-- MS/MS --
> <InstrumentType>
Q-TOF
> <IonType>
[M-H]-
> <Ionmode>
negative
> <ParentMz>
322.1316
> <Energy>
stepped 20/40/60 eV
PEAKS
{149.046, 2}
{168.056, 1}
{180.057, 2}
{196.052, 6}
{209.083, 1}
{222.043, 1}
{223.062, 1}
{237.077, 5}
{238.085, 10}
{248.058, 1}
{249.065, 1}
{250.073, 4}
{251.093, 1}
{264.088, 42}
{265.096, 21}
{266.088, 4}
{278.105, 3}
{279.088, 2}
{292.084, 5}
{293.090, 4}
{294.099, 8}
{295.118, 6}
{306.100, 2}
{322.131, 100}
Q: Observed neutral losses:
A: CHN (hydrogen cyanide) to 295.118, C2H4 (ethylene) to 294.099
Q: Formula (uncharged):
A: C17H17N5O2
Q: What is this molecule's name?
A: 1-ethyl-6-({3-methyl-[1,2]oxazolo[5,4-d]pyrimidin-4-yl}amino)-1,2,3,4-tetrahydroquinolin-2-one
Q: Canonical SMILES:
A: C1CC(=O)N(CC)c2ccc(Nc3ncnc4onc(C)c34)cc21
